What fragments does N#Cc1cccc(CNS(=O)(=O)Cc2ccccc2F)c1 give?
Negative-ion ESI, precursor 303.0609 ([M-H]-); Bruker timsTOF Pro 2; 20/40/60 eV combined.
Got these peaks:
63.963:9 O2S-
102.035:12 C7H4N-
109.046:11 C7H6F-
116.050:21 C8H6N-
167.004:13 C7H5NO2S-
173.008:8 C7H6FO2S-
194.015:6 C8H6N2O2S-
207.093:7
217.077:16
219.093:6
233.072:2
235.088:100
283.055:6 C15H11N2O2S-
303.062:38 C15H12FN2O2S-
Collision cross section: 168.2
